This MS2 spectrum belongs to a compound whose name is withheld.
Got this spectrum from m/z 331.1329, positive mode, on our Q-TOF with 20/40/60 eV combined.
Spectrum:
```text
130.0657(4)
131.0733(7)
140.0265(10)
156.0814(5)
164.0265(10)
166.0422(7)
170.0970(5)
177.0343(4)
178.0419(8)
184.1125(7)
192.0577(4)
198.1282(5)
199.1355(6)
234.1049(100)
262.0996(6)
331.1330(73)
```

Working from [M+H]+: M = 331.1329 - 1.0073 = 330.1256 Da.
Accurate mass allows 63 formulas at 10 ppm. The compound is C17H19ClN4O (+2.7 ppm, 10 rings plus double bonds).
Peak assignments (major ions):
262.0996 C15H17ClNO+, loss of C2H3N3
234.1049 C14H17ClN+, loss of C3H3N3O
199.1355 C14H17N+, loss of C3H3ClN3O
184.1125 C13H14N+, loss of C4H6ClN3O
178.0419 C10H9ClN+, loss of C7H11N3O
166.0422 C9H9ClN+, loss of C8H11N3O
164.0265 C9H7ClN+, loss of C8H13N3O
140.0265 C7H7ClN+, loss of C10H13N3O
131.0733 C9H9N+, loss of C8H11ClN3O
Structural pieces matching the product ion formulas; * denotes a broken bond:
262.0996 *C(C)C(=O)N1CC2(CCCC2)c2cccc(Cl)c21
Conclusion: 1-{7'-chloro-1',2'-dihydrospiro[cyclopentane-1,3'-indol]-1'-yl}-2-(1H-1,2,4-triazol-1-yl)propan-1-one, C17H19ClN4O, CC(C(=O)N1CC2(CCCC2)c2cccc(Cl)c21)n1cncn1.
Stereochemistry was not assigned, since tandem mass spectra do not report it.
